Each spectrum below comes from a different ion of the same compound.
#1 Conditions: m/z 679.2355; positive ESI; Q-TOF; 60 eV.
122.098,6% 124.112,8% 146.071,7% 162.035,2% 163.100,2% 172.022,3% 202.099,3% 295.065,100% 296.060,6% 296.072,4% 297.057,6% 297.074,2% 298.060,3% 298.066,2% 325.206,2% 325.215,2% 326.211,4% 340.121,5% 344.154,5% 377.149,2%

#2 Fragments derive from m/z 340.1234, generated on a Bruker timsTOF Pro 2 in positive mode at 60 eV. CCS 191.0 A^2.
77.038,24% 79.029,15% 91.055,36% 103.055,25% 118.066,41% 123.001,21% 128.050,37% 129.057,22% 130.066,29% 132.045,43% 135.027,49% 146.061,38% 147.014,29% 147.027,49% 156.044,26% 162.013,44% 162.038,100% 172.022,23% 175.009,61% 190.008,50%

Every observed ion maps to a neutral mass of 339.1141 from 679.2355 as [2M+H]+; 339.1161 from 340.1234 as [M+H]+.
Determine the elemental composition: C17H17N5OS
Label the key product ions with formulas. from the [M+H]+ precursor, 190.008 C8H4N3OS+; 175.009 C7H3N4S+; 162.013 C7H4N3S+; 132.045 C8H6NO+; 118.066 C8H8N+
Structural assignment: CN(C)Cc1cccc(NC(=O)c2csc(-c3cnccn3)n2)c1
Name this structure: N-{3-[(dimethylamino)methyl]phenyl}-2-(pyrazin-2-yl)-1,3-thiazole-4-carboxamide
